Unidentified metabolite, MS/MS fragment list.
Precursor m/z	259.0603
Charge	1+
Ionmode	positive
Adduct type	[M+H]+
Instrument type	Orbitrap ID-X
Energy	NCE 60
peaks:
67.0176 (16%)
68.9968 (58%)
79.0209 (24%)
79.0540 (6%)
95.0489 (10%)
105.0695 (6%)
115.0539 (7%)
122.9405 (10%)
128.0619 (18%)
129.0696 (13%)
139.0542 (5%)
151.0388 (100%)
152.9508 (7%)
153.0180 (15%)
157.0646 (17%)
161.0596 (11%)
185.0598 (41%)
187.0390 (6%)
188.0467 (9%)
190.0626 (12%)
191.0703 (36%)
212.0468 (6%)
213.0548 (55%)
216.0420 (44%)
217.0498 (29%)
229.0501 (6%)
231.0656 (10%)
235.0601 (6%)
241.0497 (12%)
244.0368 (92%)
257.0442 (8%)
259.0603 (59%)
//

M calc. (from [M+H]+): 259.0603 - 1.0073 = 258.0530 Da
Note: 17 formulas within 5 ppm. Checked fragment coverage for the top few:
C14H10O5 +0.8 ppm, 94%
C12H12F2O2S +1.6 ppm, 91%
C11H11FO6 -3.7 ppm, 80%
Highest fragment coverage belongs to C14H10O5, which deviates by +0.8 ppm and has RDBE 10.
Fragment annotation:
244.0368 C13H8O5+, loss of a methyl radical (CH3)
217.0498 C12H9O4+, loss of C2H2O
216.0420 C12H8O4+, loss of C2H3O
213.0548 C13H9O3+, loss of CH2O2
185.0598 C12H9O2+, loss of C2H2O3
Give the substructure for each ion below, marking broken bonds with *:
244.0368 *c1cc(O)cc2oc3cc(O)cc(O)c3c(=O)c12
Structural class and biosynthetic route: Polyketides > Xanthones
Reported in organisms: Penicillium griseofulvum, Penicillium concentricum, among others
Result: Norlichexanthone | C14H10O5 | Cc1cc(O)cc2oc3cc(O)cc(O)c3c(=O)c12
